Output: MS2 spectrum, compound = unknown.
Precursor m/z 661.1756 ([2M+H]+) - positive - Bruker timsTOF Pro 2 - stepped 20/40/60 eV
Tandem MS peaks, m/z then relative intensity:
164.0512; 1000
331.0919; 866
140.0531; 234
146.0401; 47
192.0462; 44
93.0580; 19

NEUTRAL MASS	330.0838
FORMULA	C17H15FN2O2S
RDBE	11
GROUPS	amide, lactam, thioether, benzene ring, aryl fluoride
SMILES	CSc1ccccc1NC(=O)C1CC(=O)Nc2cc(F)ccc21
